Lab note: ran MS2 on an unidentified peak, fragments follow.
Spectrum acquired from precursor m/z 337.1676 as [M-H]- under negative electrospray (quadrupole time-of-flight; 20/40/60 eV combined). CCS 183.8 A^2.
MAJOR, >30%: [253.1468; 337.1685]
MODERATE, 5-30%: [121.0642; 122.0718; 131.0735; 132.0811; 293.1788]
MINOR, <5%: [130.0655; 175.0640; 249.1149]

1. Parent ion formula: C19H21N4O2-
2. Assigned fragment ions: 293.1788 C18H21N4-, 253.1468 C15H17N4-, 132.0811 C9H10N-, 131.0735 C9H9N-, 121.0642 C8H9O-
3. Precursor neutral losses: CO2 (carbon dioxide) to 293.1788
4. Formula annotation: C19H22N4O2
5. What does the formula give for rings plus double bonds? 11
6. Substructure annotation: carboxylic acid, aniline nitrogen, benzene ring
7. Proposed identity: 1-[(4,5-dicyclopropyl-4H-1,2,4-triazol-3-yl)methyl]-1,2,3,4-tetrahydroquinoline-5-carboxylic acid
8. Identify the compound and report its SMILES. O=C(O)c1cccc2c1CCCN2Cc1nnc(C2CC2)n1C1CC1
